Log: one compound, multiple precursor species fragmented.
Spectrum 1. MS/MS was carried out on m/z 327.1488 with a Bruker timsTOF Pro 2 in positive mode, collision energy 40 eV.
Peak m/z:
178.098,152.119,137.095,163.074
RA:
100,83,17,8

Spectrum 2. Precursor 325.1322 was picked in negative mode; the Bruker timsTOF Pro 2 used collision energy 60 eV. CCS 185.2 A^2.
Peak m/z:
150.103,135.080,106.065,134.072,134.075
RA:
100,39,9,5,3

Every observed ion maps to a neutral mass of 326.1415 from 327.1488 as [M+H]+, 326.1395 from 325.1322 as [M-H]-.
Anyone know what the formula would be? C14H22N4O3S. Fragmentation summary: from the [M-H]- precursor, 150.103 C8H12N3-, 134.072 C7H8N3-, 106.065 C7H8N-. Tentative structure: CC1(NC(=O)Nc2ccc(C(C)(C)C)nn2)CCS(=O)(=O)C1. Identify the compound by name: 1-(6-tert-butylpyridazin-3-yl)-3-(3-methyl-1,1-dioxo-1lambda6-thiolan-3-yl)urea.
